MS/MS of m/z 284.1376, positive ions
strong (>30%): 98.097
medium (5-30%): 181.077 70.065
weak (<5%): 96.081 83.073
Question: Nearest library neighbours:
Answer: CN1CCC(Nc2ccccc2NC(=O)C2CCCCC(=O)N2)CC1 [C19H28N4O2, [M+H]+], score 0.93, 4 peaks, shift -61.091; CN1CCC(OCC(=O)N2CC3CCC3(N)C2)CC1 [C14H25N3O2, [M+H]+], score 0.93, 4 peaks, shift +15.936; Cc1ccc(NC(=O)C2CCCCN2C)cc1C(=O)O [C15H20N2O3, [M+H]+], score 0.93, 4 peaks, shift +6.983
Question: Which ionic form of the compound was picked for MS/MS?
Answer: [M+H]+
Question: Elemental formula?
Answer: C14H16F3N3
Question: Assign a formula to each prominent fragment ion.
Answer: 181.077 C12H9N2+; 98.097 C6H12N+; 96.081 C6H10N+; 83.073 C5H9N+; 70.065 C4H8N+
Question: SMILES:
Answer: CN1CCC(Nc2cc(C#N)ccc2C(F)(F)F)CC1
Question: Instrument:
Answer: Bruker timsTOF Pro 2
Question: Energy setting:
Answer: 40 eV
Question: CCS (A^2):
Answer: 162.8
